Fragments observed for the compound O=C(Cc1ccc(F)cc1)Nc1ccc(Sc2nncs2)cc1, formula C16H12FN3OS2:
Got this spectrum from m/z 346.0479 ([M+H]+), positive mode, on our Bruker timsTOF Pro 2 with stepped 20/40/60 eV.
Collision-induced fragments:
80.050 8
83.030 5
93.058 25
109.045 71
124.022 51
150.025 4
177.036 4
210.016 27
328.038 2
346.049 100
Ion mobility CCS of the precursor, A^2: 186.3
